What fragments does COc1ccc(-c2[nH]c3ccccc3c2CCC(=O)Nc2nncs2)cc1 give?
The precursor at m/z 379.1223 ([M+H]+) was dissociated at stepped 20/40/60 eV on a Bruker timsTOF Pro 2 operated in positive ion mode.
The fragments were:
102.013 70
193.089 63
204.082 126
205.089 229
221.084 57
236.108 999
278.118 47
379.123 55
CCS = 185.9
